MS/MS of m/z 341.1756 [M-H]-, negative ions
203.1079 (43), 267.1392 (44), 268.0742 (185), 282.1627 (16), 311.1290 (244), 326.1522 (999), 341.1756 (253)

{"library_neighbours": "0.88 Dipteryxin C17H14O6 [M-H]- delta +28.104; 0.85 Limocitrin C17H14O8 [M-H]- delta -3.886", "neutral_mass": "342.1831", "formula": "C21H26O4", "precursor_ion": "C21H25O4-", "fragments": "326.1522 C20H22O4-; 311.1290 C19H19O4-; 268.0742 C16H12O4-; 267.1392 C18H19O2-; 203.1079 C13H15O2-", "class": "Steroids and steroid derivatives", "groups": "lactone; phenol; methoxy; benzene ring", "name": "Neotriptophenolide", "smiles": "COc1c(C(C)C)cc(O)c2c1CCC1C3=C(CCC21C)C(=O)OC3", "main_family": "Celastraceae", "instrument": "Orbitrap ID-X", "collision_energy": "stepped or merged NCE 20/30/60"}
